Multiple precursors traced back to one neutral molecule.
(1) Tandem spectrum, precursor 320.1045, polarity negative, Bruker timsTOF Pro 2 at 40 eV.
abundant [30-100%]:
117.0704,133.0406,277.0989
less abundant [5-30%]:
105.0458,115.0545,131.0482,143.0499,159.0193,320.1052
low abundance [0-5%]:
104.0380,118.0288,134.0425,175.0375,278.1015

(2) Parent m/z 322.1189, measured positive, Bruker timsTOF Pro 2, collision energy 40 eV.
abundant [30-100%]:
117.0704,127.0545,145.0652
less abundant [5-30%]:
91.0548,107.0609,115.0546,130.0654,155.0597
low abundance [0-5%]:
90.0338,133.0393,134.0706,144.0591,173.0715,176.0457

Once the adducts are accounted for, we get 321.1118 from 320.1045 as [M-H]-; 321.1116 from 322.1189 as [M+H]+.
formula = C18H15N3O3
fragments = from the [M+H]+ precursor, 145.0652 C10H9O+, 127.0545 C10H7+, 117.0704 C9H9+, 115.0546 C9H7+, 91.0548 C7H7+
smiles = C(=O)(Nc1ccc(-c2noc(=O)[nH]2)cc1)C1CC1c1ccccc1
